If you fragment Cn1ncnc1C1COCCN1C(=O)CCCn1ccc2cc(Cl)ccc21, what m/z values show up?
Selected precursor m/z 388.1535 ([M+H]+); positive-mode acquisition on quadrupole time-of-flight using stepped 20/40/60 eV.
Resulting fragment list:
84.056 <37>  86.061 <18>  164.027 <19>  169.109 <29>  202.042 <37>  220.053 <100>  237.135 <31>  388.154 <88>
Collision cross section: 178.2
